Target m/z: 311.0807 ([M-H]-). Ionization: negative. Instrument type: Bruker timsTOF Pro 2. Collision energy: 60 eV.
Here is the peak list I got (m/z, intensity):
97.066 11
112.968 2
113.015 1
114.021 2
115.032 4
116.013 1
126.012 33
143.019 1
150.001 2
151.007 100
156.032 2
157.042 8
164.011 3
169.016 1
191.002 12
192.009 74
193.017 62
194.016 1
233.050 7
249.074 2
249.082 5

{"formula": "C14H17ClN2O4", "rdbe": "7", "groups": "carboxylic acid; amide; benzene ring; aryl chloride", "smiles": "CC(C)(CC(=O)O)CC(=O)Nc1ccc(Cl)cc1C(N)=O"}
